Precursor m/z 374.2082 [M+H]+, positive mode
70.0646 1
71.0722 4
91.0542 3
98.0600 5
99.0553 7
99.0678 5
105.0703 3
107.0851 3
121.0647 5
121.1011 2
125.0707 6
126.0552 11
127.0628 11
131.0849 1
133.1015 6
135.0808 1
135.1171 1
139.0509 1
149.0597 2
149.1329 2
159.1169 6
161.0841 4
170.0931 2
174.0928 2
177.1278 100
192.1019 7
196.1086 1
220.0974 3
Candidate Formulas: C20H27N3O4 (+2.1 ppm), C10H28FN9O3S (-2.8 ppm), C18H24FN7O (-4.6 ppm), C18H26F3N3O2 (+8.6 ppm); 54 CHNOPSFCl formulas within 10 ppm
Formula: C20H27N3O4
Fragments: 192.1019 C11H14NO2+; 177.1278 C12H17O+; 127.0628 C6H9NO2+; 126.0552 C6H8NO2+; 99.0553 C4H7N2O+
Smiles: Cc1cc(NC(=O)CN(C)C(=O)C(C)Oc2ccc(C(C)(C)C)cc2)no1
Instrument: Bruker timsTOF Pro 2
Collision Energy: 40 eV
Ccs: 189.9
